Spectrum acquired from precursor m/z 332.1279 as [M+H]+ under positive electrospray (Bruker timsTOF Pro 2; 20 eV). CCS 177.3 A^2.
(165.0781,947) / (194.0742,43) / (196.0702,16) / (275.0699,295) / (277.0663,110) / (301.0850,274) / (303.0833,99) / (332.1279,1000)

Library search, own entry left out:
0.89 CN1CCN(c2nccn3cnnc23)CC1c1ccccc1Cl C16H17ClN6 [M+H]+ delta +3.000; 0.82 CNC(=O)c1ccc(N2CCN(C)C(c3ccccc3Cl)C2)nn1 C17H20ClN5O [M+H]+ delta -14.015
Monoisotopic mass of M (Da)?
331.1200
Possible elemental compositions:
C16H18ClN5O (+1.9 ppm), C11H18FN7O2S (-6.2 ppm), C13H24ClF2NO2S (+6.6 ppm), C12H24F2NO3PS (+7.1 ppm); 58 CHNOPSFCl formulas within 10 ppm
Assigned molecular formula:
C16H18ClN5O
What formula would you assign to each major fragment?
301.0850 C15H14ClN4O+, 275.0699 C13H12ClN4O+, 194.0742 C11H13ClN+
Neutral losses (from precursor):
CH5N (methylamine) to 301.0850
Functional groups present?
amide, tertiary amine, benzene ring, piperazine, aryl chloride
Translate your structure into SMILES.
C1CN(C)C(c2ccccc2Cl)CN1c1ccc(C(N)=O)nn1
What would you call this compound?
6-[3-(2-chlorophenyl)-4-methylpiperazin-1-yl]pyridazine-3-carboxamide
